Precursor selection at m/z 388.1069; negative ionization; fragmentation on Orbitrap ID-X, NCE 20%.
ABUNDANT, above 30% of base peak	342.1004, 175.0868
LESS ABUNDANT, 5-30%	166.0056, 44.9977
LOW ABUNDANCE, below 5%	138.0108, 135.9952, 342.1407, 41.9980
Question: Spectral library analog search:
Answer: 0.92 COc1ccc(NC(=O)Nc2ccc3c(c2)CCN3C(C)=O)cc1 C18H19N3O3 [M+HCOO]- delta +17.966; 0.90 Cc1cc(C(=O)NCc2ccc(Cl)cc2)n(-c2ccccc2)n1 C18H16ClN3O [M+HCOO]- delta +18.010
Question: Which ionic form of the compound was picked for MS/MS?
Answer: [M+HCOO]-
Question: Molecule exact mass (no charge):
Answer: 343.1088
Question: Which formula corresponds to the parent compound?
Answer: C18H18ClN3O2
Question: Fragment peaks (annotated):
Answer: 342.1004 C18H17ClN3O2-
Question: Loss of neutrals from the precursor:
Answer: CH2O2 (formic acid from the adduct) to 342.1004
Question: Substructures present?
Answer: lactam, urea, benzene ring, aryl chloride
Question: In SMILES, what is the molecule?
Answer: CN1C(=O)CCc2cc(NC(=O)NCc3ccc(Cl)cc3)ccc21
